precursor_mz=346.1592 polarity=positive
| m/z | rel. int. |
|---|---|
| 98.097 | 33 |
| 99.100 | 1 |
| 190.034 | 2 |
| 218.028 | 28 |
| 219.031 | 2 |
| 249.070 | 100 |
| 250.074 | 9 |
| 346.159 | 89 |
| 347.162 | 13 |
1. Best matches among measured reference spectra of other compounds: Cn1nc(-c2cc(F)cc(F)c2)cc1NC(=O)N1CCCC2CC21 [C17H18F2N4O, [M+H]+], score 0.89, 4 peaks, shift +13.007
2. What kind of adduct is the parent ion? [M+H]+
3. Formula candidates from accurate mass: C9H25FN7O2PS (+2.1 ppm), C18H23N3O2S (+2.4 ppm), C14H27Cl2F2N3 (-8.9 ppm), C11H28N3O5PS (+9.3 ppm); 58 CHNOPSFCl formulas within 10 ppm
4. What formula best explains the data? C18H23N3O2S
5. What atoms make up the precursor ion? C18H24N3O2S+
6. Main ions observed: 249.070 C12H13N2O2S+, 218.028 C11H8NO2S+, 98.097 C6H12N+
7. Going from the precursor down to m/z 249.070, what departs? C6H11N
8. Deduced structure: COc1ccc(-c2ncc(C(=O)N(C)C3CCNCC3C)s2)cc1
9. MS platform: Bruker timsTOF Pro 2
10. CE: 20 eV
11. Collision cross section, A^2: 190.4
